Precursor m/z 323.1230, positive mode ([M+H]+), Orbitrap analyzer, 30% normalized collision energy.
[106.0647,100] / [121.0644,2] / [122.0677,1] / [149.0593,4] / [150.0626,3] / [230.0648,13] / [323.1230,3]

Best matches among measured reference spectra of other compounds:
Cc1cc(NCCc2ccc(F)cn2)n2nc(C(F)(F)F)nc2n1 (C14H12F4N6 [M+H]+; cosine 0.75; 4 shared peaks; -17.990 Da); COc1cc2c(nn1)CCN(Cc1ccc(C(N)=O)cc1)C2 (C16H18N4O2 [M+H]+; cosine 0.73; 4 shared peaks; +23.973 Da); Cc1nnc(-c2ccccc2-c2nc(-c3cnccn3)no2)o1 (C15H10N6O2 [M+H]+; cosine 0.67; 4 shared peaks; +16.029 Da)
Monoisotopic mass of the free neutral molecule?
322.1154
Q: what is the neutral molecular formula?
C14H13F3N6
Predicted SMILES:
CN(CCc1ccncc1)c1ccc2nnc(C(F)(F)F)n2n1
